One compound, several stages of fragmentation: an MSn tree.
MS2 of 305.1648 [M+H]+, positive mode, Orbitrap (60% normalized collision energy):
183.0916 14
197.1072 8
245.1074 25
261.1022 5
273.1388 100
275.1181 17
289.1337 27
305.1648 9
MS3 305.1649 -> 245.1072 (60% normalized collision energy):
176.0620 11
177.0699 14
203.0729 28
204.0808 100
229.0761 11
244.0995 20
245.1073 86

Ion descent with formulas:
C20H21N2O+ -(C3H8O)-> C17H13N2+
Deduce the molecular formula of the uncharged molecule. C20H20N2O
Please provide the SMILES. COc1ccccc1Nc1c2c(nc3ccccc13)CCCC2
